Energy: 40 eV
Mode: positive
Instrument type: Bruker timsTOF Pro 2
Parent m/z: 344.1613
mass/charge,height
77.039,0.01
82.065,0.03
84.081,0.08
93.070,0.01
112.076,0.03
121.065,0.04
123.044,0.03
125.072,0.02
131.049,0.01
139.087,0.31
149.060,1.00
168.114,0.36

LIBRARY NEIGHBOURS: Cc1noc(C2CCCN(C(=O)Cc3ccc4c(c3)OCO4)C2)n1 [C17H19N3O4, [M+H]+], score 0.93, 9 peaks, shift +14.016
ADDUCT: [M+H]+
NEUTRAL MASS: 343.1532
CANDIDATE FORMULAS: C18H21N3O4 (+2.4 ppm), C11H26FN5O2S2 (+8.2 ppm), C15H22F5NO2 (-8.9 ppm), C23H21NO2 (-9.3 ppm); 50 CHNOPSFCl formulas within 10 ppm
FORMULA: C18H21N3O4
RDBE: 10
GROUPS: amide, benzene ring, piperidine
SMILES: Cc1noc(C2CCCN(C(=O)Cc3ccc4c(c3)OCCO4)C2)n1
